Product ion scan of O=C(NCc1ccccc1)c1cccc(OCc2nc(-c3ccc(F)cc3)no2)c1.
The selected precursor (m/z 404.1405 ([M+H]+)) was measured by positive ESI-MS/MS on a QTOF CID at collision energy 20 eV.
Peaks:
<pre>
	m/z 91.055 (I 100) [C7H7+]
	m/z 149.051 (I 2) [C8H6FN2+]
	m/z 240.102 (I 19) [C15H14NO2+]
	m/z 269.072 (I 5) [C15H10FN2O2+]
	m/z 297.068 (I 44) [C16H10FN2O3+]
	m/z 387.115 (I 3) [C23H16FN2O3+]
	m/z 404.141 (I 36) [C23H19FN3O3+]
</pre>
